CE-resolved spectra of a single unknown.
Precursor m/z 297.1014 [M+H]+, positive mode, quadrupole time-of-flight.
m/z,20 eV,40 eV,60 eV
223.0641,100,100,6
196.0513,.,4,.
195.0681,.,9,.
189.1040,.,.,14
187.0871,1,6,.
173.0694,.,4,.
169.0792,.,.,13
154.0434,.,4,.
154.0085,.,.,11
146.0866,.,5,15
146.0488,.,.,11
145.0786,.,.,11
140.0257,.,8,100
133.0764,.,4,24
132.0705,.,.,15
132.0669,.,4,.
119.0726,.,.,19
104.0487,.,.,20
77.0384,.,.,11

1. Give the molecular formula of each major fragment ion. 223.0641 C11H12ClN2O+; 154.0085 C7H5ClNO+; 77.0384 C6H5+
2. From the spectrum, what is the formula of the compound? C14H17ClN2O3
3. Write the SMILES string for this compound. CCOC(=O)CNc1cc(N2CCCC2=O)ccc1Cl
